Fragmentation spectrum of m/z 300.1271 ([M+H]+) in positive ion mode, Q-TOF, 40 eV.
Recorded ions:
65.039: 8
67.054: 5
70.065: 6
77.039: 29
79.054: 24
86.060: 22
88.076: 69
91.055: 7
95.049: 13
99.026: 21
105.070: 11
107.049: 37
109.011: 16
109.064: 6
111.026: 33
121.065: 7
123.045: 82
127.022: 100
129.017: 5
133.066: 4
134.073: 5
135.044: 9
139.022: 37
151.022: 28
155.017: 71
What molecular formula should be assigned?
C14H21NO4S
Which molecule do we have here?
4-(5-methyl-2-propoxybenzenesulfonyl)morpholine
Give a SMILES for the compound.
CCCOc1ccc(C)cc1S(=O)(=O)N1CCOCC1
